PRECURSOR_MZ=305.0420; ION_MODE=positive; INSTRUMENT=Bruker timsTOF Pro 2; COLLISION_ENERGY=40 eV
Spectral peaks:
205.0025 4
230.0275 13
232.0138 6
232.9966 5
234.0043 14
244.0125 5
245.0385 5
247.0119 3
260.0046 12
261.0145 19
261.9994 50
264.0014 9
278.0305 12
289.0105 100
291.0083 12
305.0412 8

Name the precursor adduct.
[M+H]+
What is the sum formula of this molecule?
C14H12N2O2S2
SMILES:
COc1cc2nc(C=Cc3cncs3)sc2cc1OC
